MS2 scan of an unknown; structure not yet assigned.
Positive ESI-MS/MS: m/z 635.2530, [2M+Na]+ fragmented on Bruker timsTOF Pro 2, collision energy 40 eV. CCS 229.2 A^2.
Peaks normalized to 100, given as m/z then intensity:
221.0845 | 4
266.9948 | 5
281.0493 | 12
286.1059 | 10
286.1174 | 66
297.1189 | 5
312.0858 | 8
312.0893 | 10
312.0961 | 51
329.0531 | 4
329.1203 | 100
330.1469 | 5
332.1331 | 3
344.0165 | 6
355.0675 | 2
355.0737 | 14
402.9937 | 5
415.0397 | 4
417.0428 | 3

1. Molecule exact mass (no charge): 306.1328
2. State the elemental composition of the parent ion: C28H36N8NaO8+
3. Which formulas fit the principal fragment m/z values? 312.0961 C14H15N3NaO4+; 286.1174 C13H17N3NaO3+
4. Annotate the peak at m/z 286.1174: C13H17N3NaO3+
5. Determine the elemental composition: C14H18N4O4
6. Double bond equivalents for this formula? 8
7. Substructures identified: amide; imide; urea; benzene ring
8. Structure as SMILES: CCCC(=O)NCC(=O)Nc1cccc(C(=O)NC(N)=O)c1
